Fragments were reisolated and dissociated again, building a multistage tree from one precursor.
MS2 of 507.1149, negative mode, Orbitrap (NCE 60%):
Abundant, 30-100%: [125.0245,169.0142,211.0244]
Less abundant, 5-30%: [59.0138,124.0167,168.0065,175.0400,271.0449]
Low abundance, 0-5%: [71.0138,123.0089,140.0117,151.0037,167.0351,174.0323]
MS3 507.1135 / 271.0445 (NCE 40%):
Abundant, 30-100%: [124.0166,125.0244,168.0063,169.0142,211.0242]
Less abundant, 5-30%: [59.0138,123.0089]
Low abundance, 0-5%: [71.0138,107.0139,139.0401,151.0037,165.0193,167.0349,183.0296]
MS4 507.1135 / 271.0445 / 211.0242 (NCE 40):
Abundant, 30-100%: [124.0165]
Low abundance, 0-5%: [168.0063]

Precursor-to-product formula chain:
C23H23O13-, minus C12H12O5 gives C11H11O8-, minus C2H4O2 gives C9H7O6-
Which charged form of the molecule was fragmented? [M-H]-
Proposed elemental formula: C23H24O13
Likely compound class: Benzenoids > Benzene and substituted derivatives > Benzoic acids and derivatives
Structure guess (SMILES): O=C(OCC1OC(OC2CCC(=O)c3c(O)ccc(O)c32)C(O)C(O)C1O)c1cc(O)c(O)c(O)c1
